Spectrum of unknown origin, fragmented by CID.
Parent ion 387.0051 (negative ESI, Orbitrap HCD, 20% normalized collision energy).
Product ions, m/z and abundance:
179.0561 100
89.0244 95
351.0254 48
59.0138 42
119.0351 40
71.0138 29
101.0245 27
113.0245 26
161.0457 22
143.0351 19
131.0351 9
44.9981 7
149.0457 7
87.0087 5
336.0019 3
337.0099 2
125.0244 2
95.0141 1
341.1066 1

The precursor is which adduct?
[M+Cl]-
Neutral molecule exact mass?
352.0350
What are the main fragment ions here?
113.0245 C5H5O3-
Looking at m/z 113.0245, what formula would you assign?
C5H5O3-
How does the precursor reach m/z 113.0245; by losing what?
C11H8Cl2O4
Formula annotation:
C16H13ClO7
Based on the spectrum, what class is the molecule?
Phenylpropanoids and polyketides / Isocoumarins and derivatives
Biosynthetic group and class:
Shikimates and Phenylpropanoids; Coumarins
What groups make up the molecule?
ketone, phenol, alcohol, methoxy, benzene ring
Which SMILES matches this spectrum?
COC1=C(Cl)C(C)(O)c2c(oc(=O)c3c(O)cc(OC)cc23)C1=O
What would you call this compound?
(1R)-2-chloro-1,7-dihydroxy-3,9-dimethoxy-1-methylbenzo[c]chromene-4,6-dione
Which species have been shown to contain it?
Rhizopycnis vagum
